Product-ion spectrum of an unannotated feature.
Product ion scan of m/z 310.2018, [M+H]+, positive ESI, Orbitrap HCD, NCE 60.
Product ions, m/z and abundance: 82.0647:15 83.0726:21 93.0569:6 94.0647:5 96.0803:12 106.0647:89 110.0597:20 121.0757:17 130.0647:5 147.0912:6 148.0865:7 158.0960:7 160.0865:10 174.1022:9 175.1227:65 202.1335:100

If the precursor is [M+H]+, then M = 310.2018 - 1.0073 = 309.1945 Da.
There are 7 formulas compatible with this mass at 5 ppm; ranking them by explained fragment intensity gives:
C18H23N5 -2.7 ppm, 95%
C17H27NO4 +1.7 ppm, 43%
C10H27N7O2S -0.6 ppm, 12%
C15H29F2NOS +2.4 ppm, 12%
No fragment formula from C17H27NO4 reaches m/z 202.1335, yet C18H23N5 explains it as C12H16N3+.
On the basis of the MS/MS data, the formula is C18H23N5 (-2.7 ppm; 10 rings and double bonds).
With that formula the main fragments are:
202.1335 C12H16N3+, loss of C6H8N2
175.1227 C11H15N2+, loss of C7H9N3
121.0757 C7H9N2+, loss of C11H15N3
106.0647 C7H8N+, loss of C11H16N4
83.0726 C5H9N+, loss of C13H15N4
Substructures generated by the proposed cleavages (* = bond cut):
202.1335 *CCCC(C*)Nc1ncnc2c1CCC2
175.1227 *C1CCCN(Cc2ccccn2)C1
121.0757 *c1ncnc2c1CCC2
83.0726 *C1CCCN(*)C1
Thus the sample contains N-{5H,6H,7H-CYCLOPENTA[D]PYRIMIDIN-4-YL}-1-[(PYRIDIN-2-YL)METHYL]PIPERIDIN-3-AMINE (C18H23N5), drawn as c1ccc(CN2CCCC(Nc3ncnc4c3CCC4)C2)nc1.
